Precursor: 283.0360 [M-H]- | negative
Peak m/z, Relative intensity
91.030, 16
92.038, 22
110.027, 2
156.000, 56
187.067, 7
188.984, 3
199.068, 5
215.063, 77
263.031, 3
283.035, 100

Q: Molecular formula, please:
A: C12H10F2N2O2S
Q: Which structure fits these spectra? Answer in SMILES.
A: O=S(=O)(Cc1ccc(F)cc1F)Nc1ccccn1
Q: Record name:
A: 1-(2,4-difluorophenyl)-N-(pyridin-2-yl)methanesulfonamide
Q: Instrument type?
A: Bruker timsTOF Pro 2
Q: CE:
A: 20 eV
Q: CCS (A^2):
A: 156.6
